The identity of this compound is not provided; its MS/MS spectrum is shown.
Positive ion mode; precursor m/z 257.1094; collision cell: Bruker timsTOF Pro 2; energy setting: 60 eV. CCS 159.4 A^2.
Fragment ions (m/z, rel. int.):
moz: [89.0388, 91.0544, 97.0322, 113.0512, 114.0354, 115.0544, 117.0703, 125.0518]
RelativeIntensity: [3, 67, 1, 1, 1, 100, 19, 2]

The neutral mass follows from [M+H]+ as 257.1094 - 1.0073 = 256.1021 Da.
formula_candidates=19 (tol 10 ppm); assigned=C15H13FN2O; error=+3.6 ppm; rdbe=10
Going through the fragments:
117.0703 C9H9+, loss of C6H5FN2O
115.0544 C9H7+, loss of C6H7FN2O
91.0544 C7H7+, loss of C8H7FN2O
Likely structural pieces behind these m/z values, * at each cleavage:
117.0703 *C1(c2ccccc2)CC1
115.0544 *C1(c2ccccc2)CC1
Taken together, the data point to O=C(Nc1ccncc1F)C1(c2ccccc2)CC1 (C15H13FN2O).
